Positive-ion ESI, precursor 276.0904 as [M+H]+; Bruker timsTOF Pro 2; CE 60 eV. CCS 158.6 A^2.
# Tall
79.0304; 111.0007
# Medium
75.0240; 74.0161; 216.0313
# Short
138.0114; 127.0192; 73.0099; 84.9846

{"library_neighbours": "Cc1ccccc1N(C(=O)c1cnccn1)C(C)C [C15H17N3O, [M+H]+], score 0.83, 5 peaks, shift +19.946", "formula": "C14H14ClN3O", "smiles": "CC(C)N(C(=O)c1cnccn1)c1ccc(Cl)cc1"}
